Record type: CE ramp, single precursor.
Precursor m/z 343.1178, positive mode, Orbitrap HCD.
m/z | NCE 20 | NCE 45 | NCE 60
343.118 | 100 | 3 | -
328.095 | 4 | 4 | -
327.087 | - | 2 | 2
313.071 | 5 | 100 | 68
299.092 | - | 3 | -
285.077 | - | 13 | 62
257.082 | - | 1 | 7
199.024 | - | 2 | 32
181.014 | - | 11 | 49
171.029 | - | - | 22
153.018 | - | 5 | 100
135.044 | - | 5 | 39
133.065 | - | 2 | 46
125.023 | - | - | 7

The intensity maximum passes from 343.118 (C19H19O6+) at low energy to 153.018 (C7H5O4+) at high energy.
ADDUCT: [M+H]+
FRAGMENTS: 313.071 C17H13O6+; 285.077 C16H13O5+; 153.018 C7H5O4+
FORMULA: C19H18O6
NP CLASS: Shikimates and Phenylpropanoids / Flavonoids / Flavones
NAME: 6-Demethoxytangeretin
SMILES: COc1ccc(-c2cc(=O)c3c(OC)cc(OC)c(OC)c3o2)cc1
